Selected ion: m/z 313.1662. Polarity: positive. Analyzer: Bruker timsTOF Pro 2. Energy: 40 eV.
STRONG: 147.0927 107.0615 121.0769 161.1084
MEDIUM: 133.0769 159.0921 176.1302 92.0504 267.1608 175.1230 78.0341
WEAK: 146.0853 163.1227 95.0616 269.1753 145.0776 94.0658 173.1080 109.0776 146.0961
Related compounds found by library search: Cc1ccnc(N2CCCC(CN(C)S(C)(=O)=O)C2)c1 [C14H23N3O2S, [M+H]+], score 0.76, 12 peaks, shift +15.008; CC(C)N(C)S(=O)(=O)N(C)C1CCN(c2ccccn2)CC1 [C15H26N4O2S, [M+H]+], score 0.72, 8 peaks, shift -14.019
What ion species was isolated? [M+H]+
Which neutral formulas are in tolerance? C17H20N4O2 (+1.0 ppm), C14H24ClF3N2 (+2.9 ppm), C12H21ClN8 (+3.7 ppm), C12H26FN2O4P (-8.0 ppm); 31 CHNOPSFCl formulas within 10 ppm
Candidate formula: C17H20N4O2
Can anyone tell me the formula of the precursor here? C17H21N4O2+
Which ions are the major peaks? 161.1084 C10H13N2+, 147.0927 C9H11N2+, 133.0769 C8H9N2+, 121.0769 C7H9N2+, 107.0615 C6H7N2+
Structure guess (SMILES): Cc1cccc(NCC2CCN(c3cccc(C(=O)O)n3)C2)n1
